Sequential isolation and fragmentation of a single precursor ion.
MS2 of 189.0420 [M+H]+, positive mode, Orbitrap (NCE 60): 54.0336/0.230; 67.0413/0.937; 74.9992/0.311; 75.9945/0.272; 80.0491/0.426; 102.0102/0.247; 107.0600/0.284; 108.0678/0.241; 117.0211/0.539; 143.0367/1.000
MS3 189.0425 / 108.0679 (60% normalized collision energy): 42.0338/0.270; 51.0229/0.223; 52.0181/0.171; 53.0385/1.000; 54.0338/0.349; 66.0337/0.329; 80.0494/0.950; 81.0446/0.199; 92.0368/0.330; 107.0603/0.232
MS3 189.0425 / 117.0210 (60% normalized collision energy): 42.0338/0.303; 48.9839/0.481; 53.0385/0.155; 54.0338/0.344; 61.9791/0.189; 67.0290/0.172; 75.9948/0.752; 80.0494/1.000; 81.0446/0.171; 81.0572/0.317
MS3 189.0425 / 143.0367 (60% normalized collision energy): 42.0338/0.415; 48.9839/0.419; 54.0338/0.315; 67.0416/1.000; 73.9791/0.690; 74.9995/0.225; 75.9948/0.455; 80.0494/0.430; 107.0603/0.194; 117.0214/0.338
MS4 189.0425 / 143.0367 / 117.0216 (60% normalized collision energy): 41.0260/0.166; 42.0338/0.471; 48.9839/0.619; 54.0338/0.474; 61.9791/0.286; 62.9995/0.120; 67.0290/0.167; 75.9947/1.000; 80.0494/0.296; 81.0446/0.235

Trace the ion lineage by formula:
C7H10ClN2O2+, minus CH2ClO2 gives C6H8N2+
C7H10ClN2O2+, minus C3H4O2 gives C4H6ClN2+
C7H10ClN2O2+, minus CH2O2 gives C6H8ClN2+, minus C2H2 gives C4H6ClN2+
1. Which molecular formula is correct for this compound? C7H9ClN2O2
2. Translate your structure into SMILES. Cc1nn(C(C)C(=O)O)cc1Cl
